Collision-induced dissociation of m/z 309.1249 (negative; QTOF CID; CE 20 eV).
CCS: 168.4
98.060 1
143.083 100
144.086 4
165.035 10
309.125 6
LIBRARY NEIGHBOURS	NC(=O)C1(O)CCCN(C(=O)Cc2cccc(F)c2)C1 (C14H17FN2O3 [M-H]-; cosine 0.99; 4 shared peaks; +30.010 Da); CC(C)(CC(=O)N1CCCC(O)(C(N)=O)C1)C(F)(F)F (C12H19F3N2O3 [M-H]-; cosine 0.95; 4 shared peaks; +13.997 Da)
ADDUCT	[M-H]-
FORMULA	C15H19FN2O4
PRECURSOR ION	C15H18FN2O4-
NAME	1-[2-(5-fluoro-2-methoxyphenyl)acetyl]-3-hydroxypiperidine-3-carboxamide
SMILES	COc1ccc(F)cc1CC(=O)N1CCCC(O)(C(N)=O)C1
